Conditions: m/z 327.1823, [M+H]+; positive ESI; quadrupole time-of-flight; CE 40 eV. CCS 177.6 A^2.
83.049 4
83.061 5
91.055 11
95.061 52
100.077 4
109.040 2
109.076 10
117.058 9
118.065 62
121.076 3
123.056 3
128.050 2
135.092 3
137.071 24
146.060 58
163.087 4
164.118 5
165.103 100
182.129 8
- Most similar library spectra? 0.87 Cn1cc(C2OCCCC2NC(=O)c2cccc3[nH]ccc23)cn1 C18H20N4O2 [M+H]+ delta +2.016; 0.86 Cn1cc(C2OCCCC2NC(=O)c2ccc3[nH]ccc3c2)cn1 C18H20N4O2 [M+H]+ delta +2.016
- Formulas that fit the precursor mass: C15H31FO2S2 (+0.2 ppm), C13H25F3N4S (-0.5 ppm), C18H22N4O2 (+2.3 ppm), C15H28F2O3S (+7.1 ppm), C15H23F5N2 (-9.6 ppm); 33 CHNOPSFCl formulas within 10 ppm
- Which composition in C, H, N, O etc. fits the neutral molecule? C18H22N4O2
- Molecular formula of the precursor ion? C18H23N4O2+
- Peak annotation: 165.103 C9H13N2O+; 146.060 C9H8NO+; 118.065 C8H8N+
- Assigned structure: Cn1cc(C2OCCCC2NC(=O)C2CC2c2cccnc2)cn1
